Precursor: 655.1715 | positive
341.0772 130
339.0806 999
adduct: [2M+Na]+
formula: C13H20N2O3S2
rdbe: 5
instrument: Bruker timsTOF Pro 2
collision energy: 40 eV
ccs: 250.5
